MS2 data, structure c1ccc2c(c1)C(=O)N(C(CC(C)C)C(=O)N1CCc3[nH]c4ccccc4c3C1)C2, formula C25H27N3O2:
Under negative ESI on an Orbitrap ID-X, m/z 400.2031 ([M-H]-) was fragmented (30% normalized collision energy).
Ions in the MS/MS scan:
41.998;28 "CNO-",
142.065;18 "C10H8N-",
144.044;20 "C9H6NO-",
159.091;100 "C10H11N2-",
185.071;22 "C11H9N2O-",
214.122;53 "C14H16NO-",
245.128;84 "C14H17N2O2-",
400.201;20 "C25H26N3O2-"
